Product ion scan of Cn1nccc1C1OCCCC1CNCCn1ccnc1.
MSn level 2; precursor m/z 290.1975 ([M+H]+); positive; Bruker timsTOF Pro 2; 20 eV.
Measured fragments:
Ion m/z: 124.0880; 167.1188; 179.1189; 222.1609; 290.1980
I(rel): 10; 3; 6; 100; 49
ann: C6H10N3+; C9H15N2O+; C10H15N2O+; C12H20N3O+; C15H24N5O+
